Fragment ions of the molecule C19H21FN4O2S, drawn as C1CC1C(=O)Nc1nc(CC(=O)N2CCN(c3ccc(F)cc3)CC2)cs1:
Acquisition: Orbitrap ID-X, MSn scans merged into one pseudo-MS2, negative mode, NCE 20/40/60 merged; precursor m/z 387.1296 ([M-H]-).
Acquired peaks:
Mass: 40.0065 41.0144 57.9754 65.0144 68.0015 68.9803 69.9882 109.0406 137.9892 138.9971 207.0229 387.1294
RA: 15 19 3 4 16 3 7 100 9 5 25 49
